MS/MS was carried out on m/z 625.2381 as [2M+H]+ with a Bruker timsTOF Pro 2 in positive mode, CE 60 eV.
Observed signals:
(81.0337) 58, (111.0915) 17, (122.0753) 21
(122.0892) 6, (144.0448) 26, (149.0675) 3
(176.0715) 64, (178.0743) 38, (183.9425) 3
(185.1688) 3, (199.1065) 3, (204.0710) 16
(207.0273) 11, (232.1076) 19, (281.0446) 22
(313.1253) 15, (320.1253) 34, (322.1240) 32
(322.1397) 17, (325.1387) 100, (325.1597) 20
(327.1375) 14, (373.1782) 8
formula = C14H20N2O4S
smiles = CC1CC1C(=O)N1CC(CS(=O)(=O)NCc2ccco2)C1
name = N-[(furan-2-yl)methyl]-1-[1-(2-methylcyclopropanecarbonyl)azetidin-3-yl]methanesulfonamide
